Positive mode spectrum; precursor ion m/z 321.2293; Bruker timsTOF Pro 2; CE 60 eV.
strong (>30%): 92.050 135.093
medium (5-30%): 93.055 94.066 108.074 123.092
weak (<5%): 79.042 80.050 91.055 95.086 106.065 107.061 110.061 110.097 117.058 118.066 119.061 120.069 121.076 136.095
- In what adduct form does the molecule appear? [M+H]+
- Interpret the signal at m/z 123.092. C7H11N2+
- What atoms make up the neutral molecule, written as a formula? C17H28N4O2
- Anyone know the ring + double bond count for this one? 6
- Please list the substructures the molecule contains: methoxy, aniline nitrogen, urea, pyridine
- Structure, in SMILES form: N(C)(C)c1ncccc1CNC(=O)N1CCCC(COC)CC1
